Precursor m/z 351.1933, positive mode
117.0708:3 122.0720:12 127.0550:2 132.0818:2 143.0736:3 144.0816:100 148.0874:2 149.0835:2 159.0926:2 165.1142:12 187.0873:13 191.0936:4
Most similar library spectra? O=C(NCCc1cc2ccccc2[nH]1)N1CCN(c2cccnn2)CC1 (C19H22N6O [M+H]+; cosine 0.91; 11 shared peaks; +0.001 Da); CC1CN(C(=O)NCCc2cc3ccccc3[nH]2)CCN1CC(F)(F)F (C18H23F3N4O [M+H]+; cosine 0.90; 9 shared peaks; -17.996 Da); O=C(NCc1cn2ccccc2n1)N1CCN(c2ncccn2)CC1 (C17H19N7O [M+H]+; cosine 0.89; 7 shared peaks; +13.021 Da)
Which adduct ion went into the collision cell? [M+H]+
What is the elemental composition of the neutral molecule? C19H22N6O
Which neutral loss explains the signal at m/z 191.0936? C10H12N2
Structure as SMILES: O=C(NCCc1cc2ccccc2[nH]1)N1CCN(c2cnccn2)CC1
Which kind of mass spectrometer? Bruker timsTOF Pro 2
CE: 40 eV
CCS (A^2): 181.2
